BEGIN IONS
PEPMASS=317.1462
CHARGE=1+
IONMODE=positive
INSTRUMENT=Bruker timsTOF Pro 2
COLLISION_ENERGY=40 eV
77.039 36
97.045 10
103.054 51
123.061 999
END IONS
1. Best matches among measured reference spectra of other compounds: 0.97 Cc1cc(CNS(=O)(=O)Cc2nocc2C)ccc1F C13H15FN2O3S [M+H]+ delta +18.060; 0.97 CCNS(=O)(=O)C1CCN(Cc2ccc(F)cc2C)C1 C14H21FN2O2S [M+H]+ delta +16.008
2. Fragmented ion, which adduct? [M+H]+
3. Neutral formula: C18H18F2N2O
4. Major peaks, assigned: 123.061 C8H8F+, 103.054 C8H7+, 77.039 C6H5+
5. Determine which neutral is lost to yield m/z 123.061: C10H11FN2O
6. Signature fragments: 77.039 = phenyl
7. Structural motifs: lactam, secondary amine, benzene ring, aryl fluoride
8. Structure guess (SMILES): N(Cc1ccc(F)c(C)c1)C1CCN(c2ccccc2F)C1=O
